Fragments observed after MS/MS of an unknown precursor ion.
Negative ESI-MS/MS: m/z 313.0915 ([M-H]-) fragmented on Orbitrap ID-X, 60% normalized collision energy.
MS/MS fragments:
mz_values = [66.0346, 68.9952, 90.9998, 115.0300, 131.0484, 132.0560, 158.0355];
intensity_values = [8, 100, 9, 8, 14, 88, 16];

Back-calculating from [M-H]-, 313.0915 + 1.0073 yields a neutral mass of 314.0988 Da.
A 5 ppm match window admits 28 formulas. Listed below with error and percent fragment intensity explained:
C11H10N10O2 -0.1 ppm, 55%
C13H13F3N4O2 -0.9 ppm, 100%
C8H14ClF3N8 +1.8 ppm, 57%
C16H12F2N4O +2.7 ppm, 59%
Annotation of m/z 68.9952 as CF3- requires C13H13F3N4O2; C16H12F2N4O cannot supply it.
Taking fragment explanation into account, C13H13F3N4O2 ranks highest (-0.9 ppm; RDBE 8).
Consistent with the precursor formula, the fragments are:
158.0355 C8H4N3O-, loss of C5H8F3NO
132.0560 C7H6N3-, loss of C6H6F3NO2
131.0484 C7H5N3-, loss of C6H7F3NO2
115.0300 C7H3N2-, loss of C6H9F3N2O2
90.9998 C3HF2O-, loss of C10H11FN4O
68.9952 CF3-, loss of C12H12N4O2
66.0346 C4H4N-, loss of C9H8F3N3O2
Rough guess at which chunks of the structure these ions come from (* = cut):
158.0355 *C(=O)c1cnn2ccc(N)cc12
132.0560 *c1cnn2ccc(N)cc12
131.0484 *c1cnn2ccc(N)cc12
115.0300 *c1ccn2ncc(*)c2c1
Structure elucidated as Nc1ccn2ncc(C(=O)N3CCOC(C(F)(F)F)C3)c2c1; its formula is C13H13F3N4O2.
